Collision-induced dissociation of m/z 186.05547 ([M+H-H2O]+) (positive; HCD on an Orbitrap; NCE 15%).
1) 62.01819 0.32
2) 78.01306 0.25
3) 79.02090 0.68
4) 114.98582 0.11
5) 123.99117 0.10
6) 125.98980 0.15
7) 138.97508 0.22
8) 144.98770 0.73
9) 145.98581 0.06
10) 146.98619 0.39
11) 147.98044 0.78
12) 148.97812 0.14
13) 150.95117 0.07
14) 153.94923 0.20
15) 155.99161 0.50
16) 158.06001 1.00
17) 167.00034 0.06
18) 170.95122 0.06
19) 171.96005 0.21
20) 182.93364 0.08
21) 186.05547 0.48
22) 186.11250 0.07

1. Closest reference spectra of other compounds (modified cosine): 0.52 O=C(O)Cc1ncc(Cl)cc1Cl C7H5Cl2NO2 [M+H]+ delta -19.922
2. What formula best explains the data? C11H9NO3
